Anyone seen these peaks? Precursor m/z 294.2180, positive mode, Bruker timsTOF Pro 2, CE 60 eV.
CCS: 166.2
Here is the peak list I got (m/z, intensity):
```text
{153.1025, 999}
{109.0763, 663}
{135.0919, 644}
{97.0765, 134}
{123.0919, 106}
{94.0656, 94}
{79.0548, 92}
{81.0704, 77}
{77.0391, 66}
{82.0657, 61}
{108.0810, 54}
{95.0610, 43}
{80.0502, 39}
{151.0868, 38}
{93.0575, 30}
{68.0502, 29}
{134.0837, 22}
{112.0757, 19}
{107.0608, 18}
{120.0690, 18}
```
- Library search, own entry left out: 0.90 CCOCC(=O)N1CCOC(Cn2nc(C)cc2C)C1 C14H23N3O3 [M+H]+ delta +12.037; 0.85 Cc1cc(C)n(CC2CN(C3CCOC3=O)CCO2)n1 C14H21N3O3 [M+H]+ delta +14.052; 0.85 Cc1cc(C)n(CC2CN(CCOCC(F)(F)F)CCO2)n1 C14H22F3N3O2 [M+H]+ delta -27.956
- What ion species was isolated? [M+H]+
- Formula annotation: C16H27N3O2
- Tentative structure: Cc1cc(C)n(CC2CN(CC3CCCCO3)CCO2)n1
